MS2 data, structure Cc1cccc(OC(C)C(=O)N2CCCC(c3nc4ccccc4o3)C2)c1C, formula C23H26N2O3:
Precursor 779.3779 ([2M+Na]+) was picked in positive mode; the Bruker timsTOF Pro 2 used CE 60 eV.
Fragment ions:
Product m/z|INTENSITY|Annotation
401.183|100|C23H26N2NaO3+
281.125|6|C15H18N2NaO2+
279.111|9|C15H16N2NaO2+
225.099|11|C12H14N2NaO+
223.085|54|C12H12N2NaO+
199.073|4|C11H12NaO2+
CCS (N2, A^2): 263.2
